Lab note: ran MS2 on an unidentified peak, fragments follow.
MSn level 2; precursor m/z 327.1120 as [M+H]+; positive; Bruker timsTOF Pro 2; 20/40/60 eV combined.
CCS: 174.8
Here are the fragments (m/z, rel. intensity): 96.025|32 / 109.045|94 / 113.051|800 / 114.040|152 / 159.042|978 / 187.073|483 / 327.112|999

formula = C16H14F4N2O
smiles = CC(C)(C(=O)Nc1ccncc1F)c1cccc(C(F)(F)F)c1
